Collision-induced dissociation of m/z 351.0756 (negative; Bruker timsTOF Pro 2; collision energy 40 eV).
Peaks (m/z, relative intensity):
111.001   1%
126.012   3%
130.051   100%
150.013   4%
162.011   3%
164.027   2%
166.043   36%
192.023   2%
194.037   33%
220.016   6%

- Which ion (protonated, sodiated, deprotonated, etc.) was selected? [M-H]-
- Mass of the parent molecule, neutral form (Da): 352.0826
- Can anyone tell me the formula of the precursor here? C16H16ClN2O5-
- Which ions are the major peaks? 194.037 C10H9ClNO-, 166.043 C9H9ClN-, 130.051 C5H8NO3-
- Formula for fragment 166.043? C9H9ClN-
- Which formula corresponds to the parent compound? C16H17ClN2O5
- Please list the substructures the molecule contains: carboxylic acid, amide, lactam, benzene ring, morpholine, aryl chloride
- Putative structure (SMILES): O=C(O)C1COCCN1C(=O)C1CCN(c2ccc(Cl)cc2)C1=O
